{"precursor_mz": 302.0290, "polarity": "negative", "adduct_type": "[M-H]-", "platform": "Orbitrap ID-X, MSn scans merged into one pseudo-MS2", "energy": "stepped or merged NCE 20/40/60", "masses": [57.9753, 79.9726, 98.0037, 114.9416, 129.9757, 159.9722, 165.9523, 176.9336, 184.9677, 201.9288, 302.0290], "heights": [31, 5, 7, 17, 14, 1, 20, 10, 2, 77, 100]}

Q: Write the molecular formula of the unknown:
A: C12H15Cl2N3S
Q: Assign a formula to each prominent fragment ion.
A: 201.9288 C7H2Cl2NS-, 165.9523 C7HClNS-, 57.9753 CNS-
Q: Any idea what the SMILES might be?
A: CN1CCN(C(=S)Nc2ccc(Cl)c(Cl)c2)CC1
Q: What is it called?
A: N-(3,4-dichlorophenyl)-4-methylpiperazine-1-carbothioamide
